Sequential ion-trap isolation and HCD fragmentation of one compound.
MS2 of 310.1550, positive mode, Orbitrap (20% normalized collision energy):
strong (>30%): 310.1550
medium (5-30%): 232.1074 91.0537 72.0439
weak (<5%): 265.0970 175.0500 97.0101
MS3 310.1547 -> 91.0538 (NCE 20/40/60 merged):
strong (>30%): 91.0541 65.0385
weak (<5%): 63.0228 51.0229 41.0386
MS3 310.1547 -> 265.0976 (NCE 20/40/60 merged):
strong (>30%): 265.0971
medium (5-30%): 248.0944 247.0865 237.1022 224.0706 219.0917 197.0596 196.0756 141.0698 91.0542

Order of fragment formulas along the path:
C18H20N3O2+ -(C11H13N3O2)-> C7H7+
C18H20N3O2+ -(C2H7N)-> C16H13N2O2+
Q: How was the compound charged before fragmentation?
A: [M+H]+
Q: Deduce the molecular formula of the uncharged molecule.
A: C18H19N3O2
Q: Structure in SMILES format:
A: Cc1nc2c(O)cc(C(=O)N(C)C)cc2n1Cc1ccccc1
